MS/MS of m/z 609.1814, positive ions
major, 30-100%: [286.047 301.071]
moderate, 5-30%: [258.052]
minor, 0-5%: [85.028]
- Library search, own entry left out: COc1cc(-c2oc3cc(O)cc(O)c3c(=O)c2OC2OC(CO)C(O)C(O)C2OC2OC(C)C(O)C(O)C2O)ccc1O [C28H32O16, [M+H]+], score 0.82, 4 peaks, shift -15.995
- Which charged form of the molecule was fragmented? [M+H]+
- Formulas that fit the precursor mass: C28H32O15 (0.0 ppm), C22H25FN10O10 (+0.3 ppm), C17H34ClF5N8O4S2 (-2.0 ppm); 466 CHNOPSFCl formulas within 5 ppm
- Formula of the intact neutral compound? C28H32O15
- Identify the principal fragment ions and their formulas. 301.071 C16H13O6+, 286.047 C15H10O6+, 258.052 C14H10O5+
- What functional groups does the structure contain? phenol, alcohol, methoxy, glycoside, benzene ring
- Structural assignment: COc1ccc(-c2cc(=O)c3c(O)cc(OC4OC(CO)C(O)C(O)C4OC4OC(C)C(O)C(O)C4O)cc3o2)cc1O
- Molecule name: Neodiosmin
- Which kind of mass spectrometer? Orbitrap ID-X
- Energy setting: 60% (normalized)
